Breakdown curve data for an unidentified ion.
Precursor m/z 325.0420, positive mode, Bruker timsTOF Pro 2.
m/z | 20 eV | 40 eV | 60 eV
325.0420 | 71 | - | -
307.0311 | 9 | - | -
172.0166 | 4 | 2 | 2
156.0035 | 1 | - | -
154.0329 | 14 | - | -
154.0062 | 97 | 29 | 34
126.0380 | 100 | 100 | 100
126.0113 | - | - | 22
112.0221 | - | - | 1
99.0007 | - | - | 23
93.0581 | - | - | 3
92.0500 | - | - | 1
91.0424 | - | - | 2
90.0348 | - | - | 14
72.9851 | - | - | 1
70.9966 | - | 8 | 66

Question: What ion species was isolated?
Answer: [M+H]+
Question: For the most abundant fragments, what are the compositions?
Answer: 154.0329 C7H8NOS+; 154.0062 C7H5ClNO+; 126.0380 C6H8NS+; 126.0113 C6H5ClN+; 90.0348 C6H4N+
Question: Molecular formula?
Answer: C14H13ClN2O3S
Question: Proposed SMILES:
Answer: CCc1nc(CC(=O)Nc2ccc(C(=O)O)c(Cl)c2)cs1
